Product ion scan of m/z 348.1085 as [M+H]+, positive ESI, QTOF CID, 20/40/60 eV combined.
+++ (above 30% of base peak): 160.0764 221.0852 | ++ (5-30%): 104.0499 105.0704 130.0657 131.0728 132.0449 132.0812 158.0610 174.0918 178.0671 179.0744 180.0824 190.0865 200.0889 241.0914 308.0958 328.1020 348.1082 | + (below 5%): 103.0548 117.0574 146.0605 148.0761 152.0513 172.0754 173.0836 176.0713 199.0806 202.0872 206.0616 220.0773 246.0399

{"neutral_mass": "347.1003", "precursor_ion": "C15H20F2NO4S+", "fragments": "328.1020 C15H19FNO4S+; 308.0958 C15H18NO4S+; 200.0889 C10H12F2NO+; 180.0824 C10H11FNO+; 132.0812 C9H10N+", "neutral_losses": "FH (hydrogen fluoride) to 328.1020", "formula": "C15H19F2NO4S", "rdbe": "6", "groups": "amide, benzene ring", "name": "1-[8-(difluoromethoxy)-1,2,3,4-tetrahydroquinolin-1-yl]-2-(propane-2-sulfonyl)ethan-1-one", "smiles": "CC(C)S(=O)(=O)CC(=O)N1CCCc2cccc(OC(F)F)c21"}
